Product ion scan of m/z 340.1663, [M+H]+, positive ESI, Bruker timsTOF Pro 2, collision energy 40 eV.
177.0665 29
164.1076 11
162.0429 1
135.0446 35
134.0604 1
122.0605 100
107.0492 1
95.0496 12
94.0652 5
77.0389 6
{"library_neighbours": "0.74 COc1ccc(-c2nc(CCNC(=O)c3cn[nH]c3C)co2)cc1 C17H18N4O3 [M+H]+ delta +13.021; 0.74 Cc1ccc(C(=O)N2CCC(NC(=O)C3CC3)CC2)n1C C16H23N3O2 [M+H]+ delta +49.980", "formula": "C19H21N3O3", "precursor_ion": "C19H22N3O3+", "fragments": "177.0665 C9H9N2O2+, 122.0605 C7H8NO+, 95.0496 C6H7O+", "smiles": "COc1ccccc1-c1nnc(CNc2ccccc2OC(C)C)o1", "name": "N-{[5-(2-methoxyphenyl)-1,3,4-oxadiazol-2-yl]methyl}-2-(propan-2-yloxy)aniline"}
